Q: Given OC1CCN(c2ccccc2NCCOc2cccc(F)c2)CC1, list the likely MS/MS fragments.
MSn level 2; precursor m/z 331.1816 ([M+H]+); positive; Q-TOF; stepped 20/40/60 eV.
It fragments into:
119.0608 219;
132.0686 119;
133.0766 320;
145.0765 78;
146.0838 73;
147.0921 134;
161.1076 64;
173.1080 176;
192.1262 63;
271.1245 67;
331.1824 999
